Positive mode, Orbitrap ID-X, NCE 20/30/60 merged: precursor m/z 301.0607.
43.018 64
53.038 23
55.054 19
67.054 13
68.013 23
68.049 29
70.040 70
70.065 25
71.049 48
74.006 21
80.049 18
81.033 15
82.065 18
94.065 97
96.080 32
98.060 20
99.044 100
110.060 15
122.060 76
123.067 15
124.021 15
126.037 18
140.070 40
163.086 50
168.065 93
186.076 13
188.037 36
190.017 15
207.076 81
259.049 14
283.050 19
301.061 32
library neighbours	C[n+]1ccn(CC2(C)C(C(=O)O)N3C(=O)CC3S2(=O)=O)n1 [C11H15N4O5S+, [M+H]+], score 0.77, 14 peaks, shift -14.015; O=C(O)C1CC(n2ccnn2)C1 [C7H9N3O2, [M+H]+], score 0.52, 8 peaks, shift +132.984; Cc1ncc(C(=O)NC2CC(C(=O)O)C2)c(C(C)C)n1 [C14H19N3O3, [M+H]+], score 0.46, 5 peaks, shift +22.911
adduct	[M+H]+
neutral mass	300.0528
candidate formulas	C11H18Cl2O5 (+1.0 ppm), C8H6F2N8O3 (+1.1 ppm), C10H12N4O5S (+1.9 ppm), C14H12F3O2P (+2.4 ppm), C11H5FN8O2 (+4.9 ppm); 33 CHNOPSFCl formulas within 5 ppm
formula	C10H12N4O5S
groups	carboxylic acid; lactam; sulfone
smiles	CC1(Cn2ccnn2)C(C(=O)O)N2C(=O)CC2S1(=O)=O
name	Tazobactam
